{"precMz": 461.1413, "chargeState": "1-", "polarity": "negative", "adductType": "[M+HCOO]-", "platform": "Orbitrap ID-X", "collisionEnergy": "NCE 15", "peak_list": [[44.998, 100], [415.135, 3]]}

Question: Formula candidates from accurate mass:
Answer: C19H21FN6O2S (+0.1 ppm), C16H25ClF4N4S (+1.5 ppm), C16H27F2O8P (+4.7 ppm); 93 CHNOPSFCl formulas within 5 ppm
Question: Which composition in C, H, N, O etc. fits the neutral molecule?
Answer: C19H21FN6O2S
Question: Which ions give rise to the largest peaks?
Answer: 415.135 C19H20FN6O2S-
Question: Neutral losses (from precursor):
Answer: CH2O2 (formic acid from the adduct) to 415.135
Question: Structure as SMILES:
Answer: O=S(=O)(Cc1ccccc1)N1CCN(Cc2nnnn2-c2cccc(F)c2)CC1
